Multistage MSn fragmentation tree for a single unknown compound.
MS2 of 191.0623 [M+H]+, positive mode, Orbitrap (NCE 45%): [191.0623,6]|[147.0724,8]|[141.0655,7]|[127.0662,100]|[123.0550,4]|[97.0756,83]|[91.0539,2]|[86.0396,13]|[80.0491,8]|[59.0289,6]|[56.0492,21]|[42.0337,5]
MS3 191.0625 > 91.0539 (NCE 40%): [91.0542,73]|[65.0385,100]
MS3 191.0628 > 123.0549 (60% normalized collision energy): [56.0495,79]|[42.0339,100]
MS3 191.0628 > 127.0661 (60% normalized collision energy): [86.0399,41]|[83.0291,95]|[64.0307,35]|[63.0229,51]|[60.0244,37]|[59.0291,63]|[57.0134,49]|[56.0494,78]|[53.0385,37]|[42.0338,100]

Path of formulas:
C7H9F2N2O2+ -(CH2F2O)-> C6H7N2O+
C7H9F2N2O2+ -(CHFO2)-> C6H8FN2+
1. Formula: C7H8F2N2O2
2. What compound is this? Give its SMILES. Cc1nn(C)c(C(F)F)c1C(=O)O
